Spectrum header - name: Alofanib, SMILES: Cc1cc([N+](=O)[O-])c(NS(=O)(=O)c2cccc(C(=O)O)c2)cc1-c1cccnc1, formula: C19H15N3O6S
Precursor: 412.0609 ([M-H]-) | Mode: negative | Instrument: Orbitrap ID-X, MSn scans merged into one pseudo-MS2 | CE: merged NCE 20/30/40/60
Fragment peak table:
45.9932[18%]|63.9622[26%]|93.0344[3%]|121.0294[10%]|141.0015[34%]|179.0613[4%]|180.0691[3%]|181.0769[5%]|184.9911[5%]|197.0716[8%]|198.0794[3%]|228.0773[100%]|304.1079[8%]|321.0691[3%]|368.0694[13%]|412.0593[63%]
